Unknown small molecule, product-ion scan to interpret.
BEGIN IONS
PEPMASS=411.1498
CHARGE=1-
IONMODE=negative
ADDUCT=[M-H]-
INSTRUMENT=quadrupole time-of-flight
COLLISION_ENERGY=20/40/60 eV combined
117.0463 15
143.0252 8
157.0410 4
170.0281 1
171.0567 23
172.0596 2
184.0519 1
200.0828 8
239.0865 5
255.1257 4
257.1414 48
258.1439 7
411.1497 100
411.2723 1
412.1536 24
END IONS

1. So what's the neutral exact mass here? 412.1569
2. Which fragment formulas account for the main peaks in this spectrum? 257.1414 C14H17N4O-, 255.1257 C14H15N4O-, 200.0828 C11H10N3O-, 171.0567 C10H7N2O-, 157.0410 C9H5N2O-, 143.0252 C8H3N2O-, 117.0463 C7H5N2-
3. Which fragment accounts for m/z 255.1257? C14H15N4O-
4. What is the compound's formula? C21H24N4O3S
5. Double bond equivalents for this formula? 12
6. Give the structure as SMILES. N#Cc1ccc(NC(=O)CCN2CCN(S(=O)(=O)Cc3ccccc3)CC2)cc1
